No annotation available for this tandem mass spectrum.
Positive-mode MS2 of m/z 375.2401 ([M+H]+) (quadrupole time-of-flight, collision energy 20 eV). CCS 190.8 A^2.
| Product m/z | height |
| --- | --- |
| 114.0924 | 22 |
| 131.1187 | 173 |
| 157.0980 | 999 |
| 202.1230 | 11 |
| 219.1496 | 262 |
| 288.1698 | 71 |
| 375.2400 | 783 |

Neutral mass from [M+H]+: 375.2401 - 1.0073 = 374.2328 Da.
Mass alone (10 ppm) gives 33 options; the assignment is C20H30N4O3, error +2.8 ppm, RDBE 8.
The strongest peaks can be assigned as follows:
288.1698 C16H22N3O2+, loss of C4H9NO
219.1496 C13H19N2O+, loss of C7H12N2O2
157.0980 C7H13N2O2+, loss of C13H18N2O
131.1187 C6H15N2O+, loss of C14H16N2O2
Explained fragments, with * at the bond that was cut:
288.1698 *CCNC(=O)NC1CCN(C(=O)c2ccc(C)cc2)CC1
219.1496 *NC1CCN(C(=O)c2ccc(C)cc2)CC1
157.0980 *C(=O)NCCN1CCC(O)C1
131.1187 *NCCN1CCC(O)C1
The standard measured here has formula C20H30N4O3 and structure Cc1ccc(C(=O)N2CCC(NC(=O)NCCN3CCC(O)C3)CC2)cc1.
